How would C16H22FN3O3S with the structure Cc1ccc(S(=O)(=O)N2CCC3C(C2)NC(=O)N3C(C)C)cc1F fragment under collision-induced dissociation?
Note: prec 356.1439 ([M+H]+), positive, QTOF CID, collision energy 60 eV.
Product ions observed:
109.045 100
83.030 12
173.007 7
137.052 6
80.050 4
98.048 3
82.066 2
CCS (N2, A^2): 178.4
